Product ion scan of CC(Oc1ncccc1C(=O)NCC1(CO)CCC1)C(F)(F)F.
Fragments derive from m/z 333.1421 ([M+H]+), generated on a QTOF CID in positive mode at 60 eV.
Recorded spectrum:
- above 30% of base peak: 94.0293 [C5H4NO+] 122.0245
- 5-30%: 96.0247 79.0550
- below 5%: 81.0704 [C6H9+] 218.0430 [C9H7F3NO2+] 78.0344 77.0201 [C3H3F2+] 112.0402 198.0361 [C9H6F2NO2+] 77.0390 [C6H5+]
